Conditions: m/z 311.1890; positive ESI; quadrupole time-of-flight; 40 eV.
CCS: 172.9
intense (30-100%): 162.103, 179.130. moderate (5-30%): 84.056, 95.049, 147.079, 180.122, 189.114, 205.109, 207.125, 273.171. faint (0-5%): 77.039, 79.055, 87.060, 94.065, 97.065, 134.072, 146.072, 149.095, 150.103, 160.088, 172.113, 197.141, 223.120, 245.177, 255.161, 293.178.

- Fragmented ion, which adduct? [M+H]+
- Assigned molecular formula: C15H23FN4O2
- Annotated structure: C1CCC(F)(C(=O)NCC2CC(c3nncn3C)CC2O)C1
